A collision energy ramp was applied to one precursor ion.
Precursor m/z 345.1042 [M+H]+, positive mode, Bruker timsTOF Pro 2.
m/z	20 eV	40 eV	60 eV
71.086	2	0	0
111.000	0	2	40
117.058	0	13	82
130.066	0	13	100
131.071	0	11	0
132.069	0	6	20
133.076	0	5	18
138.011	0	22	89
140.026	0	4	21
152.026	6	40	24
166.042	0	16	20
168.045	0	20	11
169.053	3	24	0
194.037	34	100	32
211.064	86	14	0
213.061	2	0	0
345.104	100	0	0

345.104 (C15H22ClN2O3S+) rules the low-energy spectrum, and 130.066 (C9H8N+) rules the high-energy one.
1. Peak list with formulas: 211.064 C10H12ClN2O+; 194.037 C10H9ClNO+; 169.053 C8H10ClN2+; 166.042 C9H9ClN+; 152.026 C8H7ClN+; 140.026 C7H7ClN+; 138.011 C7H5ClN+; 133.076 C8H9N2+
2. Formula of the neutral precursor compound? C15H21ClN2O3S
3. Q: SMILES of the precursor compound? CC(C)(C)CS(=O)(=O)NC1CC(=O)N(c2ccccc2Cl)C1
